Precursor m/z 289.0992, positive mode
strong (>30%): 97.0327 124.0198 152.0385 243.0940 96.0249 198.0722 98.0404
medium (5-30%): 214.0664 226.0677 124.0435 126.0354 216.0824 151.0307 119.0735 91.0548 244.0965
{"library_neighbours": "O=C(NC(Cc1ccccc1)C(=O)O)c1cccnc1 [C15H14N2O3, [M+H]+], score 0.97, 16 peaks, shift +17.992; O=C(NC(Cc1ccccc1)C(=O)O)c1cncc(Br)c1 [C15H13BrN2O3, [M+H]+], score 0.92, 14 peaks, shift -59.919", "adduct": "[M+H]+", "formula": "C15H13FN2O3", "fragments": "243.0940 C14H12FN2O+; 152.0385 C7H5FN2O+; 124.0198 C6H3FNO+; 97.0327 C5H4FN+; 96.0249 C5H3FN+", "neutral_losses": "CH2O2 (formic acid (or H2O + CO)) to 243.0940", "diagnostic_ions": "91.0548 = benzyl/tropylium", "smiles": "c1cccc(CC(NC(=O)c2cncc(F)c2)C(=O)O)c1", "instrument": "Bruker timsTOF Pro 2", "collision_energy": "40 eV"}
